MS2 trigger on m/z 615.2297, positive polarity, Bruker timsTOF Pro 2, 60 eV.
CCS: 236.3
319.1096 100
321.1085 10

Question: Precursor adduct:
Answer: [2M+Na]+
Question: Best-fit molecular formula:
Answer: C14H20N2O3S
Question: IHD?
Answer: 6
